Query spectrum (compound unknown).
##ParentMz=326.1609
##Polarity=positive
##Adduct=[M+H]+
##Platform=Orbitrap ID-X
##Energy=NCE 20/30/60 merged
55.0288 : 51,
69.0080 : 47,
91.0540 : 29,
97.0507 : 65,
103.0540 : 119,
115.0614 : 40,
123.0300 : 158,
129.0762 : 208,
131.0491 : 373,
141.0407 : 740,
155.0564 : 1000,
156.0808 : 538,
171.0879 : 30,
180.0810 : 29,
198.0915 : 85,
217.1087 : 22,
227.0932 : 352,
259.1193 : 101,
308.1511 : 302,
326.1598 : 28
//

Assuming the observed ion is [M+H]+, M is 326.1609 - 1.0073 = 325.1536 Da.
We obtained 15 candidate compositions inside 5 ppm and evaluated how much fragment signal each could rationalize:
C17H19N5O2 -0.8 ppm, 95%
C9H21ClFN9O -1.7 ppm, 83%
C14H20FN5O3 -4.3 ppm, 82%
Anyone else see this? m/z 171.0879 fits C6H11N4O2+ from C17H19N5O2 but nothing from C9H21ClFN9O.
Looks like C17H19N5O2 is the answer: fragments fit, -0.8 ppm, RDBE 11.
Going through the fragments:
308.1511 C17H18N5O+, loss of water (H2O)
227.0932 C12H11N4O+, loss of C5H9NO
156.0808 C11H10N+, loss of C6H10N4O2
155.0564 C5H7N4O2+, loss of C12H13N
141.0407 C4H5N4O2+, loss of C13H15N
131.0491 C9H7O+, loss of C8H13N5O
123.0300 C4H3N4O+, loss of C13H17NO
Rough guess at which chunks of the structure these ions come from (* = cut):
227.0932 *Cc1nc(NC(=O)CC(*)c2ccccc2)n[nH]1
156.0808 *C(c1ccccc1)n1cccc1
155.0564 *C(=O)Nc1n[nH]c(COC)n1
141.0407 *OCc1nc(NC(*)=O)n[nH]1
The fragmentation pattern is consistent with COCc1nc(NC(=O)CC(c2ccccc2)n2cccc2)n[nH]1, formula C17H19N5O2.
